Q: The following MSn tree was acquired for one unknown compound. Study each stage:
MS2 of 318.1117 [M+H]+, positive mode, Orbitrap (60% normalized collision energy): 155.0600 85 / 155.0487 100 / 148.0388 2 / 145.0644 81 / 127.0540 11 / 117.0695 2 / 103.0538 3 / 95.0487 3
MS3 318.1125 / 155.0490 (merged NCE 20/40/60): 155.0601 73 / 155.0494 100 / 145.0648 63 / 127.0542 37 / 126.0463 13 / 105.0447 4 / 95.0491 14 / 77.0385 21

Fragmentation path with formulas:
C20H16NO3+, minus C9H9NO2 gives C11H7O+
formula	C20H15NO3
smiles	C1(O)(CC(=O)c2ccc3ccccc3c2)C(=O)Nc2ccccc21
